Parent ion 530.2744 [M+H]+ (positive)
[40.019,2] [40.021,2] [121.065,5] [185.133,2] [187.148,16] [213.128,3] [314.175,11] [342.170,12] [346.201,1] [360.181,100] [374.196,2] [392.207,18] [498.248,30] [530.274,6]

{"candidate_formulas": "C20H36ClF4N9O (+0.7 ppm), C29H39NO8 (-0.8 ppm), C21H41ClFN5O7 (-1.4 ppm), C30H35N5O4 (-3.4 ppm), C24H43Cl2F2N3O3 (+4.1 ppm); 102 CHNOPSFCl formulas within 5 ppm", "formula": "C29H39NO8", "precursor_ion": "C29H40NO8+", "fragments": "498.248 C28H36NO7+, 392.207 C21H30NO6+, 360.181 C20H26NO5+, 342.170 C20H24NO4+, 187.148 C14H19+", "rdbe": "11", "smiles": "CC=CC=CC=CC(=O)OC1C(OC)C2=C(C(=O)N(C(CCC(=O)O)C(=O)O)C2)C2(C)CCCC(C)(C)C12", "instrument": "Orbitrap ID-X", "collision_energy": "NCE 15%"}
